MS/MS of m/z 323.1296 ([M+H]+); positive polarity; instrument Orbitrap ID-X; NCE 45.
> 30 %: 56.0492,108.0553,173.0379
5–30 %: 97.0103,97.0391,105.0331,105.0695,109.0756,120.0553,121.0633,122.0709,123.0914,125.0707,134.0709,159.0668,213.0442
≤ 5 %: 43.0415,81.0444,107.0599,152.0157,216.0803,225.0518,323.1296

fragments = 213.0442 C7H9N4O2S+, 173.0379 C6H9N2O2S+, 134.0709 C7H8N3+, 122.0709 C6H8N3+, 121.0633 C6H7N3+, 120.0553 C6H6N3+, 108.0553 C5H6N3+, 56.0492 C3H6N+
formula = C13H18N6O2S
smiles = Cc1nn(C)c(C)c1S(=O)(=O)NC1CN(c2cnccn2)C1
